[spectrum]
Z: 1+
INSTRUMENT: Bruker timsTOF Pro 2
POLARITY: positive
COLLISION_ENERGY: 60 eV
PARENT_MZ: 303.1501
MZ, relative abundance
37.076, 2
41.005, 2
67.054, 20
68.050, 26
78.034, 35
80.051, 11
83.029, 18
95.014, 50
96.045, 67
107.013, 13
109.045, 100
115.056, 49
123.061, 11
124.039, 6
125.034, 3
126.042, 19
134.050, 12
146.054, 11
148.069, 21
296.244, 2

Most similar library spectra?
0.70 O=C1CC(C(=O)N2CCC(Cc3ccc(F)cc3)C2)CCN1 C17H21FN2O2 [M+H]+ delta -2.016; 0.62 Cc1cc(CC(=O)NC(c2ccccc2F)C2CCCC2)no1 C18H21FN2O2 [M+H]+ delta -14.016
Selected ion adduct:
[M+H]+
neutral_monoisotopic_mass:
302.1431
What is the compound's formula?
C17H19FN2O2
Product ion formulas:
109.045 C7H6F+, 96.045 C5H6NO+, 95.014 C5H3O2+, 78.034 C5H4N+, 68.050 C4H6N+
Do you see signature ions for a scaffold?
109.045 = fluorobenzyl
Functional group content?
amide, primary amine, benzene ring, pyrrolidine, furan, aryl fluoride
Structure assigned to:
1-(4-{2-[(3-fluorophenyl)methyl]pyrrolidine-1-carbonyl}furan-2-yl)methanamine
Translate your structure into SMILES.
NCc1cc(C(=O)N2CCCC2Cc2cccc(F)c2)co1
